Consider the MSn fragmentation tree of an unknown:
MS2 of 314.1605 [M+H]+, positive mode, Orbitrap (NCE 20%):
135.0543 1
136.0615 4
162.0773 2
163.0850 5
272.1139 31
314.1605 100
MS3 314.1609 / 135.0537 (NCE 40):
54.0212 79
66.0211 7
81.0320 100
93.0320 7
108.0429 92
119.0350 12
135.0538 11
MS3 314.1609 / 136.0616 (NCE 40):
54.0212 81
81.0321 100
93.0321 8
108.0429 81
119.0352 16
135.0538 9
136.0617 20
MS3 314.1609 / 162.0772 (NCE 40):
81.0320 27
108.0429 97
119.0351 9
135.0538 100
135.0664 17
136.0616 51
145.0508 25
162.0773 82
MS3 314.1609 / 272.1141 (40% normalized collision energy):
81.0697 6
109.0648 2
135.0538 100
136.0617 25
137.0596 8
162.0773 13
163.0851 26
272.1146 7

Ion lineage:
C16H20N5O2+, minus C11H15O2 gives C5H5N5+
C16H20N5O2+, minus C11H14O2 gives C5H6N5+
C16H20N5O2+, minus C9H12O2 gives C7H8N5+
C16H20N5O2+, minus C3H6 gives C13H14N5O2+
Deduce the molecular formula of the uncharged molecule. C16H19N5O2
Proposed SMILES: c1(N)ncnc2c1ncn2CCOc1ccc(OC(C)C)cc1
